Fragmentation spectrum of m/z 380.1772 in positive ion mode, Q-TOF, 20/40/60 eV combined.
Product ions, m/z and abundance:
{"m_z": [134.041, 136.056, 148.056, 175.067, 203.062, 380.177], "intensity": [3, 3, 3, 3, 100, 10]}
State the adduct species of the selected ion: [M+H]+. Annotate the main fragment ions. 203.062 C11H8FN2O+. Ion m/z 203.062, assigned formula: C11H8FN2O+. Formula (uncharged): C22H22FN3O2. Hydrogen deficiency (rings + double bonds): 13. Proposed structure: Cc1c(C(=O)N2CCC(Oc3ccccc3)CC2)cnn1-c1ccc(F)cc1.
